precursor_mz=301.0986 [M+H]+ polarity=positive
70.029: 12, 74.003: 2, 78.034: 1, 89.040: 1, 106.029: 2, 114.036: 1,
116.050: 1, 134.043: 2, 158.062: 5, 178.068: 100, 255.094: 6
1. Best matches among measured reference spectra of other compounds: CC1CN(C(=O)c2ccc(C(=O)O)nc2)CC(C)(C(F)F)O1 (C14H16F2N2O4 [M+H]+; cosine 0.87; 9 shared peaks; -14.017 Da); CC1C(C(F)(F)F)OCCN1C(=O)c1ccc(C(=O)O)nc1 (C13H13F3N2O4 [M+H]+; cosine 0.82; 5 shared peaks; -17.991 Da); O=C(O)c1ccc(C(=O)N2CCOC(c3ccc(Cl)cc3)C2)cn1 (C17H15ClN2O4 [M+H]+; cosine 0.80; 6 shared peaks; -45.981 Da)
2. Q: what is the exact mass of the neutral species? 300.0922
3. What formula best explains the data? C13H14F2N2O4
4. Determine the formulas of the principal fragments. 255.094 C12H13F2N2O2+; 178.068 C7H10F2NO2+; 70.029 C3H4NO+
5. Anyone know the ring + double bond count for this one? 7
6. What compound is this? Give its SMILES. CC1(C(F)F)CN(C(=O)c2ccc(C(=O)O)nc2)CCO1
7. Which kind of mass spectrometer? Bruker timsTOF Pro 2
8. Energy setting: 40 eV
9. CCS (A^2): 164.0
